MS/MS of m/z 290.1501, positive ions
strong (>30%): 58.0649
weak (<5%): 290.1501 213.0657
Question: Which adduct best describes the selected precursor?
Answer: [M+H]+
Question: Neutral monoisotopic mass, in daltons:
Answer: 289.1426
Question: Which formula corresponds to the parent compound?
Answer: C15H19N3O3
Question: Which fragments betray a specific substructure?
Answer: 58.0649 = dimethyliminium
Question: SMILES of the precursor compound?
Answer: COC(=O)c1c(NC(=O)CN(C)C)c2ccccc2n1C
Question: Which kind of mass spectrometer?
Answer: Orbitrap ID-X
Question: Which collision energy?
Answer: NCE 20
